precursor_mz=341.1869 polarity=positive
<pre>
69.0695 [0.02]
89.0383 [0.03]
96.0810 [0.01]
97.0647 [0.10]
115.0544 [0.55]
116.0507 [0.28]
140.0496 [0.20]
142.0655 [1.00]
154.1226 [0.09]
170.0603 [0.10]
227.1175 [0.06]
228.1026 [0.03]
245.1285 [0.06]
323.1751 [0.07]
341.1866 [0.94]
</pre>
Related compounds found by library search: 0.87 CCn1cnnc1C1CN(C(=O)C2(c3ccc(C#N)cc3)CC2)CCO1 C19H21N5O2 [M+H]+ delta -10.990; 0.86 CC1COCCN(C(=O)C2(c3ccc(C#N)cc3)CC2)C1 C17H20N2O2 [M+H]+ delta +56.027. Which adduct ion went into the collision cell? [M+H]+. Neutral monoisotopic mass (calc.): 340.1787. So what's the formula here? C20H24N2O3. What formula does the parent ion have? C20H25N2O3+. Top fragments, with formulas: 142.0655 C10H8N+, 140.0496 C10H6N+, 116.0507 C8H6N+, 115.0544 C9H7+, 97.0647 C6H9O+. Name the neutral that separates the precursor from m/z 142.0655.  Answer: C10H17NO3. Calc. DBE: 10. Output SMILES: CC1CN(C(=O)C2(c3ccc(C#N)cc3)CC2)CC2(CCOCC2)O1. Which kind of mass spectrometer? Bruker timsTOF Pro 2. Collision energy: stepped 20/40/60 eV. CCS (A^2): 184.9.
